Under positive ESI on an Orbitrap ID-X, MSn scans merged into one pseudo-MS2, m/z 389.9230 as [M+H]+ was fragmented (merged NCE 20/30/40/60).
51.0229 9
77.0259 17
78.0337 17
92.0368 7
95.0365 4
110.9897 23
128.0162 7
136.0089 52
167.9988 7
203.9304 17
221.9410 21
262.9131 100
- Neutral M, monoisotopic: 388.9154
- Which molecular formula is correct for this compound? C11H8IN3OS2
- MS2 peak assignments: 262.9131 C6H4IN2S+, 203.9304 C5H3IN+, 136.0089 C6H4N2S+, 110.9897 C5H3OS+, 78.0337 C5H4N+
- What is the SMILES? O=C(NC(=S)Nc1ccc(I)cn1)c1cccs1
